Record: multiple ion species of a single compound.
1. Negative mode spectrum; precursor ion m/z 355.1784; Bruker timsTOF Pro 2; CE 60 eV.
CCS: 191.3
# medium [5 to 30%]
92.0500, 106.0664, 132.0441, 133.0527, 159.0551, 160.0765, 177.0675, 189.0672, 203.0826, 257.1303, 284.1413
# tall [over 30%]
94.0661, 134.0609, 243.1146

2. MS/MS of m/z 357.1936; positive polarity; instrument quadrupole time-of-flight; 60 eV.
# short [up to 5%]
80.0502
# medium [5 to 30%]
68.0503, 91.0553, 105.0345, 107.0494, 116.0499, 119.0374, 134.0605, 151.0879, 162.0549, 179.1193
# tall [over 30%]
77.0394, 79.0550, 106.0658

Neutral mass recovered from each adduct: 356.1857 from 355.1784 as [M-H]-; 356.1863 from 357.1936 as [M+H]+.
FORMULA: C19H24N4O3
FRAGMENTS: from the [M-H]- precursor, 243.1146 C14H15N2O2-; 189.0672 C10H9N2O2-; 134.0609 C8H8NO-; 106.0664 C7H8N-; 94.0661 C6H8N-
SMILES: CCc1nnc(C2CCCN(C(=O)c3cc(C4CC4)[nH]c(=O)c3)C2C)o1
